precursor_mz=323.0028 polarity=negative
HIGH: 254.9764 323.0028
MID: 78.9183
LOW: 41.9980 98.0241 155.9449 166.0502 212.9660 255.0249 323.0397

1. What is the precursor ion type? [M-H]-
2. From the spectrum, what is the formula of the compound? C13H13BrN2O3
3. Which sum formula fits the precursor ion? C13H12BrN2O3-
4. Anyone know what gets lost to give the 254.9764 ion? C4H4O
5. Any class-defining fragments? 78.9183 = bromide
6. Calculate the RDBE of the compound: 8
7. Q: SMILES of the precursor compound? CC(O)(CNC(=O)c1cncc(Br)c1)c1ccco1
8. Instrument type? Orbitrap ID-X
9. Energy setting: 20% (normalized)
